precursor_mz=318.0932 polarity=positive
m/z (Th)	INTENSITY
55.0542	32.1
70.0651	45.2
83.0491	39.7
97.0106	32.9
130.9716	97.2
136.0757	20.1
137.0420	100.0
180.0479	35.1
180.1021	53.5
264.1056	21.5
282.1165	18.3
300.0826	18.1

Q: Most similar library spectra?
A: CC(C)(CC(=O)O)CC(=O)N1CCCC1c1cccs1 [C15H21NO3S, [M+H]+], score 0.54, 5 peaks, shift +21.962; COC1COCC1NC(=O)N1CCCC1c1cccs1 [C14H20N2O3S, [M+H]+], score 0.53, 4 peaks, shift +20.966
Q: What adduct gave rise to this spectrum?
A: [M+H]+
Q: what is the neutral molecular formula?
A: C14H20ClNO3S
Q: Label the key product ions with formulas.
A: 180.1021 C10H14NO2+; 137.0420 C8H9S+; 130.9716 C5H4ClS+; 83.0491 C5H7O+; 70.0651 C4H8N+
Q: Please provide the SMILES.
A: O=C(NCCCCc1ccc(Cl)s1)C(O)C1(O)CCC1
Q: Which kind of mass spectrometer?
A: Orbitrap ID-X, MSn scans merged into one pseudo-MS2
Q: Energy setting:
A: merged NCE 15/20/40/60
